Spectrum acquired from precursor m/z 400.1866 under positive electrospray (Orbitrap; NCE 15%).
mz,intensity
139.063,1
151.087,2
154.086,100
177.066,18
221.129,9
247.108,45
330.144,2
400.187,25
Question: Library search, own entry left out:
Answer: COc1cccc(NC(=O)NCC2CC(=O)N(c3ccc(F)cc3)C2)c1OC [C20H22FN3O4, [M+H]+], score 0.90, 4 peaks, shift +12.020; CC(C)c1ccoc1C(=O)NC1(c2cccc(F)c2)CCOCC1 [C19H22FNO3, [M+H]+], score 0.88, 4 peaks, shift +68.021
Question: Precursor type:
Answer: [M+H]+
Question: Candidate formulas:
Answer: C21H25N3O5 (-0.2 ppm), C17H32F2NO3PS (-3.8 ppm), C12H24F3N9OS (+4.2 ppm); 44 CHNOPSFCl formulas within 5 ppm
Question: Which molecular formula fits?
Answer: C21H25N3O5
Question: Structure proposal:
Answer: COc1cccc(NC(=O)Nc2ccc3c(c2)N(C)C(=O)C(C)(C)CO3)c1OC
